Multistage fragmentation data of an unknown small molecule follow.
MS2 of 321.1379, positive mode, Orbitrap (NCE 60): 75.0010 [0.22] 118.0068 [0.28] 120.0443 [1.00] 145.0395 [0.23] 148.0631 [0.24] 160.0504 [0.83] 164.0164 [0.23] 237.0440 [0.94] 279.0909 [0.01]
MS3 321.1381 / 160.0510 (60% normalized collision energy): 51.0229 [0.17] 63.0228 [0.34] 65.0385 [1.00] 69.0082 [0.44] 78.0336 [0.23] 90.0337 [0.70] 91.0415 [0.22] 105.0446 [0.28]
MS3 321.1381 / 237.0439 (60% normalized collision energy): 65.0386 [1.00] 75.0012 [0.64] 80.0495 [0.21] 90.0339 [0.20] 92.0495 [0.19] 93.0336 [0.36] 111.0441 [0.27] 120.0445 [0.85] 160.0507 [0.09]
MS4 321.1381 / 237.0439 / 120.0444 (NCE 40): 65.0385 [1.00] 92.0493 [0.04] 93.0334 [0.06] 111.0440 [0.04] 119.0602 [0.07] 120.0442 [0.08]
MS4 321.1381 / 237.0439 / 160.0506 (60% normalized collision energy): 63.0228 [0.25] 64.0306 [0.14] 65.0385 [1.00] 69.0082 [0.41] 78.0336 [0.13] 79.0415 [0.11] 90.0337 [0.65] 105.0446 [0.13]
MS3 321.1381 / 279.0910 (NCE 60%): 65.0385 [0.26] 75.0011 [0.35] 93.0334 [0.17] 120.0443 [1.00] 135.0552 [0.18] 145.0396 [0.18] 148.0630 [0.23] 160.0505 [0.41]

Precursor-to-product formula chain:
C15H21N4O2S+, minus C6H12 gives C9H9N4O2S+
C15H21N4O2S+, minus C3H6 gives C12H15N4O2S+
1. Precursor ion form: [M+H]+
2. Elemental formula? C15H20N4O2S
3. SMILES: CCCSc1n[nH]c(=O)nc1Nc1ccccc1OC(C)C
